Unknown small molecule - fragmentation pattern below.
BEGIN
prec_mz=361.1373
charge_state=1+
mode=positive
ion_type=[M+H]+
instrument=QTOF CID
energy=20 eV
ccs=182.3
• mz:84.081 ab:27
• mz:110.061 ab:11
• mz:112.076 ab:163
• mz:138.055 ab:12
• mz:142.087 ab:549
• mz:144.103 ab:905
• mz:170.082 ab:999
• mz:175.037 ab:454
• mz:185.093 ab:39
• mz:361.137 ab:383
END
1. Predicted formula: C16H19F3N2O4
2. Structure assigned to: methyl 1-({[4-(trifluoromethoxy)phenyl]methyl}carbamoyl)piperidine-4-carboxylate
3. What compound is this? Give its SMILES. COC(=O)C1CCN(C(=O)NCc2ccc(OC(F)(F)F)cc2)CC1
